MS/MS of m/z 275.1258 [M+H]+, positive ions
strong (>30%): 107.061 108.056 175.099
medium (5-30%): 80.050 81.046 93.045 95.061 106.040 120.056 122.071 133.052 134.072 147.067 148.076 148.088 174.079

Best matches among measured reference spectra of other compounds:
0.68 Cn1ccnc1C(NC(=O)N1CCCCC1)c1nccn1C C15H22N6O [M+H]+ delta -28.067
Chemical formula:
C12H14N6O2
Top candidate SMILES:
O=c1[nH]c(=O)c2c(nc(-n3nc(C)cc3C)n2C)n1C
MS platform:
Bruker timsTOF Pro 2
Which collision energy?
60 eV
CCS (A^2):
159.0
